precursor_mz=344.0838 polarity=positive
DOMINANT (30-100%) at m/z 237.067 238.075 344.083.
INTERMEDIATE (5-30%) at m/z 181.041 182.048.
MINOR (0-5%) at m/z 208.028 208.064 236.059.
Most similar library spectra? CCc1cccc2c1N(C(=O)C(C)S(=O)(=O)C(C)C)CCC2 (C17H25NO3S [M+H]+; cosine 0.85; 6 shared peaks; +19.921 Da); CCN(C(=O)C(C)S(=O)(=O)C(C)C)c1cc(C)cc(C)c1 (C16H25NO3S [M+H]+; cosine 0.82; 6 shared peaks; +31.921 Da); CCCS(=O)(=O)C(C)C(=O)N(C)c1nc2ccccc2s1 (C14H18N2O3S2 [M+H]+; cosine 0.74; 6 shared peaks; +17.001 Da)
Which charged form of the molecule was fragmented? [M+H]+
Chemical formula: C14H18ClN3O3S
Product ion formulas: 238.075 C11H13ClN3O+; 182.048 C8H9ClN3+
Rings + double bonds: 7
Which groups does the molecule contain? amide; sulfone; benzene ring; imidazole; aryl chloride
Elucidated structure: CC(C)S(=O)(=O)C(C)C(=O)Nc1nc2cc(Cl)ccc2n1C
Instrument: Bruker timsTOF Pro 2
Which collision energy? 20 eV
Collision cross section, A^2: 177.7
